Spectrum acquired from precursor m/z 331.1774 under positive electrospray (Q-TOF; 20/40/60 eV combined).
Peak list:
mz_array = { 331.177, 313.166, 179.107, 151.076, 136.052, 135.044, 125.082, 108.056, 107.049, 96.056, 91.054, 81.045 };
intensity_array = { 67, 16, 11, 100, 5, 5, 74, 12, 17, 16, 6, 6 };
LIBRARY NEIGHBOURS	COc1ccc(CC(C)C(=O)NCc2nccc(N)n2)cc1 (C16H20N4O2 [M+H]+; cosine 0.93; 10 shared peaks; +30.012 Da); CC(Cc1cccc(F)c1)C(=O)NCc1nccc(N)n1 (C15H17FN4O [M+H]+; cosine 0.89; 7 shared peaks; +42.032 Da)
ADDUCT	[M+H]+
CANDIDATE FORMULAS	C10H22N10OS (+0.7 ppm), C17H22N4O3 (+2.8 ppm), C10H27FN6OS2 (+8.9 ppm), C22H22N2O (-9.4 ppm); 37 CHNOPSFCl formulas within 10 ppm
FORMULA	C17H22N4O3
FRAGMENTS	151.076 C9H11O2+, 125.082 C5H9N4+, 107.049 C7H7O+
SMILES	COc1ccc(CC(C)C(=O)NCc2nccc(N)n2)cc1OC
